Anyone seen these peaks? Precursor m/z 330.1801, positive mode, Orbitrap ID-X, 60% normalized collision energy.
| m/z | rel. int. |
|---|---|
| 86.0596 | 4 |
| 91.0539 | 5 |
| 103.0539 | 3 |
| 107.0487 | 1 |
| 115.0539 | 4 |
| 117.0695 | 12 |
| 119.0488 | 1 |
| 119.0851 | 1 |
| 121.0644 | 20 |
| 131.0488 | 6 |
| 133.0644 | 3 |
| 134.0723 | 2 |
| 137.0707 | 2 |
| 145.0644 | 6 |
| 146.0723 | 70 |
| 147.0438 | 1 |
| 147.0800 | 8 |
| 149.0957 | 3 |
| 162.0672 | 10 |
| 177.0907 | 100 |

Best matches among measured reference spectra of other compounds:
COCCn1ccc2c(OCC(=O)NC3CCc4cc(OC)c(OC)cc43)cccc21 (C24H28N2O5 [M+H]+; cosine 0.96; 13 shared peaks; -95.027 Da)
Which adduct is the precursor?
[M+H]+
Candidate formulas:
C13H24ClN7O (-0.8 ppm), C18H23N3O3 (-3.4 ppm), C10H25ClFN7O2 (-4.3 ppm); 17 CHNOPSFCl formulas within 5 ppm
Elemental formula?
C18H23N3O3
Q: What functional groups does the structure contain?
amide; methoxy; benzene ring; pyrazole
Connectivity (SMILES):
COc1cc2c(cc1OC)C(NC(=O)CCCn1cccn1)CC2
